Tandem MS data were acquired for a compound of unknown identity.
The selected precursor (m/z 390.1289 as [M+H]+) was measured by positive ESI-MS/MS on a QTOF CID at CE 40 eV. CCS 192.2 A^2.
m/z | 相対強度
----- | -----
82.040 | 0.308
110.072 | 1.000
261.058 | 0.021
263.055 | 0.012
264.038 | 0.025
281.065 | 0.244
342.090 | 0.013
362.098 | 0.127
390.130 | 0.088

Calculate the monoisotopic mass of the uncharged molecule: 389.1212. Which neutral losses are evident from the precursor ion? C2H4 (ethylene) to 362.098. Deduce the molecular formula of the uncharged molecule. C17H14F3N7O. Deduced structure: CCn1ncnc1Cn1cnc2c(cnn2-c2cccc(C(F)(F)F)c2)c1=O.
